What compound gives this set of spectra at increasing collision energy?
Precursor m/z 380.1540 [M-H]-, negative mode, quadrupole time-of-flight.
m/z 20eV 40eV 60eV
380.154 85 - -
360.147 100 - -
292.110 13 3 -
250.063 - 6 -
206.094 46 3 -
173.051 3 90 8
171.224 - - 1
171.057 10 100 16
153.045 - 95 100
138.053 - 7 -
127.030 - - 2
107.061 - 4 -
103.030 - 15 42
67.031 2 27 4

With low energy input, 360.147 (C20H18N5O2-) is the prominent product ion; with high energy input, 153.045 (C10H5N2-) is.
Which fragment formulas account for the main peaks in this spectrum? 360.147 C20H18N5O2-; 292.110 C17H14N3O2-; 206.094 C10H12N3O2-; 173.051 C10H6FN2-; 171.057 C10H7N2O-; 153.045 C10H5N2-; 67.031 C3H3N2-. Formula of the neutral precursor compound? C20H20FN5O2. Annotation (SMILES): c1ncc(-c2ccc(C(=O)NC3CC(Cn4ccnc4)CC3O)c(F)c2)cn1. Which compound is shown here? rac-2-fluoro-N-[(1R,2R)-2-hydroxy-4-[(1H-imidazol-1-yl)methyl]cyclopentyl]-4-(pyrimidin-5-yl)benzamide.
